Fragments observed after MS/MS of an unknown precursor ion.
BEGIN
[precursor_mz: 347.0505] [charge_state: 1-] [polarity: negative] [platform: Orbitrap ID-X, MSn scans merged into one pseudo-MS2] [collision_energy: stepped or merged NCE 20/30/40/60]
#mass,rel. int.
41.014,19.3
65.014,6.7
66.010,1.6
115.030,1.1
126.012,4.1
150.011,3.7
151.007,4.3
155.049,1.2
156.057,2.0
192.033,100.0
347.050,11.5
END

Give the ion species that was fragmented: [M-H]-. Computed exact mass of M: 348.0589. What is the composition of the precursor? C16H10ClF2N4O-. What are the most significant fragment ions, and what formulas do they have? 192.033 C9H7ClN3-, 65.014 C3HN2-. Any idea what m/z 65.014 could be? C3HN2-. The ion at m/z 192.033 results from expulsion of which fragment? C7H3F2NO. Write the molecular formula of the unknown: C16H11ClF2N4O. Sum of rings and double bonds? 12. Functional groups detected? amide; benzene ring; aryl fluoride; aryl chloride. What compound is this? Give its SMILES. Cc1nc(C(=O)Nc2cc(F)cc(F)c2)nn1-c1cccc(Cl)c1.
